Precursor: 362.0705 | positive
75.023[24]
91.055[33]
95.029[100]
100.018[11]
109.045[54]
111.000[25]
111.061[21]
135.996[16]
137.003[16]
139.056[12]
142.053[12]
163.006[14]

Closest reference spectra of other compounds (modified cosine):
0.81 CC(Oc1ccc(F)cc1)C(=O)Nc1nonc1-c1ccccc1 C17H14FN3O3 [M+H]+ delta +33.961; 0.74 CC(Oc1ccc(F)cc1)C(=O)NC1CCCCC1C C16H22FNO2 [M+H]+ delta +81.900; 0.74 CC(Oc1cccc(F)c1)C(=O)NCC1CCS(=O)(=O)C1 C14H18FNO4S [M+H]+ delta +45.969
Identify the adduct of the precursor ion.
[M+H]+
Candidate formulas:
C17H13ClFN3O3 (+0.8 ppm), C10H13ClFN9OS (-1.1 ppm), C17H12FNO7 (+9.5 ppm); 123 CHNOPSFCl formulas within 10 ppm
Write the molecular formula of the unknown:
C17H13ClFN3O3
Give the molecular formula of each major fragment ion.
139.056 C8H8FO+; 111.061 C7H8F+; 111.000 C6H4Cl+; 109.045 C7H6F+; 95.029 C6H4F+; 91.055 C7H7+; 75.023 C6H3+
Connectivity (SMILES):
CC(Oc1ccc(F)cc1)C(=O)Nc1nonc1-c1ccc(Cl)cc1
Which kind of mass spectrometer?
Bruker timsTOF Pro 2
CE:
60 eV
CCS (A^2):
179.4
